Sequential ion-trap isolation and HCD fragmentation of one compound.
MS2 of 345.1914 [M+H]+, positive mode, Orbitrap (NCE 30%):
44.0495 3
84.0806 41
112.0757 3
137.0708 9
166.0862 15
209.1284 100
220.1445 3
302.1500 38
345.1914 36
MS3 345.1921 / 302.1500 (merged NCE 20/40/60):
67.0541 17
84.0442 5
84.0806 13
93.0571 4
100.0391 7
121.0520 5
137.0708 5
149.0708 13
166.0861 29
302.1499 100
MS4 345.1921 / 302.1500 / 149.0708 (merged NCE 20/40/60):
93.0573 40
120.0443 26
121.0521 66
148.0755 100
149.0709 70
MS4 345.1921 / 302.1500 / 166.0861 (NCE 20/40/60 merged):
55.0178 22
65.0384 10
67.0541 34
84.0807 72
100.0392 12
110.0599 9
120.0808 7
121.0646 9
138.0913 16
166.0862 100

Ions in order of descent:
C18H25N4O3+, minus C2H5N gives C16H20N3O3+, minus C8H11NO2 gives C8H9N2O+
C18H25N4O3+, minus C2H5N gives C16H20N3O3+, minus C7H8N2O gives C9H12NO2+
1. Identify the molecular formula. C18H24N4O3
2. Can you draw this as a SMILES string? CN1CC(C(=O)N2CCC(COc3ccc(C4CC4)nn3)C2)CC1=O
